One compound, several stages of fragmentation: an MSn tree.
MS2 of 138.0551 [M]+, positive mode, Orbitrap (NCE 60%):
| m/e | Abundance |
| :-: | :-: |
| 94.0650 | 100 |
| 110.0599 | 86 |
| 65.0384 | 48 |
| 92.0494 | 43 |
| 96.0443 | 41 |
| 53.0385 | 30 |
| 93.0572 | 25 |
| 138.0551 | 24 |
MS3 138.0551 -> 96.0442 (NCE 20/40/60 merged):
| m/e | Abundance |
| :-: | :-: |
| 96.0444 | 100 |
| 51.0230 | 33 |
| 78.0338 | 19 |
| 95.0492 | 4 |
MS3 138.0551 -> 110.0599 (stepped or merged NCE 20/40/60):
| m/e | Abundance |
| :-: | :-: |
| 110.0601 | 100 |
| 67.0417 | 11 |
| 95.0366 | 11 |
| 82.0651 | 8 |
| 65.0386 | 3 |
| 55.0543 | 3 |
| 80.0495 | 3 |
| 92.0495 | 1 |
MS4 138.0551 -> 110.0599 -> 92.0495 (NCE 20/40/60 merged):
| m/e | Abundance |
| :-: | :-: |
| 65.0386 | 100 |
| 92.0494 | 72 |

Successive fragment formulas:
C7H8NO2+ -(C2H2O)-> C5H6NO+
C7H8NO2+ -(CO)-> C6H8NO+ -(H2O)-> C6H6N+
Elemental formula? C7H8NO2+
Which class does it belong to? Pyridinecarboxylic acids and derivatives
Biosynthetic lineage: Alkaloids / Nicotinic acid alkaloids / Pyridine alkaloids
Structure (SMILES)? C[n+]1cccc(C(=O)O)c1
Identified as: Trigonelline
Which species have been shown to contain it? Coffea arabica, Schumanniophyton magnificum, Pisum sativum, Trigonella foenum-graecum and 33 more
